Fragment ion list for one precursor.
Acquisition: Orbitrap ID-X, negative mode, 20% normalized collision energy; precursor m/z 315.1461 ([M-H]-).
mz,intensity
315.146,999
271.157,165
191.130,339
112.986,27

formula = C16H20N4O3
smiles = Cc1nn(C)c2ncc(C(=O)N3CCCC(CC(=O)O)C3)cc12
